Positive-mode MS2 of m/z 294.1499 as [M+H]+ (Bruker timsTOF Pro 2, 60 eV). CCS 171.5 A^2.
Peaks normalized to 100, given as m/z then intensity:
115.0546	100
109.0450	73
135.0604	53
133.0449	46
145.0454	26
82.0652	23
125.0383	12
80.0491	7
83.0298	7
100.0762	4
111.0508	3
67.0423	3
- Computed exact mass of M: 293.1427
- What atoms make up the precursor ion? C16H21FNO3+
- Can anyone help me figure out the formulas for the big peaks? 145.0454 C10H6F+; 135.0604 C9H8F+; 133.0449 C9H6F+; 115.0546 C9H7+; 109.0450 C7H6F+
- m/z 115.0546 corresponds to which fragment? C9H7+
- Interpret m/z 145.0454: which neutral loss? C6H15NO3
- Any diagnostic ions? 109.0450 = fluorobenzyl
- MolecularFormula: C16H20FNO3
- Degree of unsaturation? 7
- Key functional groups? amide, alcohol, methoxy, benzene ring, pyrrolidine, aryl fluoride
- Annotation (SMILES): COC1CC(CO)N(C(=O)CC=Cc2ccc(F)cc2)C1
- Identify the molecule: 4-(4-fluorophenyl)-1-[(2S,4S)-2-(hydroxymethyl)-4-methoxypyrrolidin-1-yl]but-3-en-1-one
